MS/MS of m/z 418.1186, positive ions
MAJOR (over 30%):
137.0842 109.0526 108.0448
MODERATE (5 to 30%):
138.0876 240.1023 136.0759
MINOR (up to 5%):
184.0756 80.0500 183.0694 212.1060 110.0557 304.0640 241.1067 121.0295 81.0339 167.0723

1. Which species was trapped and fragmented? [M+H]+
2. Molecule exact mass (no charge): 417.1107
3. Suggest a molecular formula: C18H19N5O5S
4. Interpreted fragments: 136.0759 C8H10NO+, 108.0448 C6H6NO+, 80.0500 C5H6N+
5. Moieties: amide, aniline nitrogen, sulfonamide, benzene ring
6. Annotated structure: CCOc1ccc(NS(=O)(=O)c2ccc(C(=O)NCc3n[nH]c(=O)[nH]3)cc2)cc1
7. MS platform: Bruker timsTOF Pro 2
8. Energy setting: 20/40/60 eV combined
9. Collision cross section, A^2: 187.6
